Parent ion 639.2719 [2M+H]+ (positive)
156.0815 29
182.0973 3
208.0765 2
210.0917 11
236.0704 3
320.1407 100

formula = C19H17N3O2
precursor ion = C38H35N6O4+
fragments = 320.1407 C19H18N3O2+, 210.0917 C14H12NO+, 156.0815 C11H10N+
smiles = O=C1CC(c2nc(C3CC3)no2)CN1c1cccc2ccccc12
instrument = Bruker timsTOF Pro 2
collision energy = 20/40/60 eV combined
ccs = 246.4
